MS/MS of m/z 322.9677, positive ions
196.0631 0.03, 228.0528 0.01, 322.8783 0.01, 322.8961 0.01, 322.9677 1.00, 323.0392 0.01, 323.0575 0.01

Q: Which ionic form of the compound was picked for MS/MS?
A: [M+H]+
Q: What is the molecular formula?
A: C12H7IN2O
Q: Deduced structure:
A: Ic1ccc(-c2nc3ncccc3o2)cc1
Q: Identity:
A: 2-(4-iodophenyl)[1,3]oxazolo[4,5-b]pyridine
Q: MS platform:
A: Orbitrap ID-X
Q: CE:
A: NCE 20%
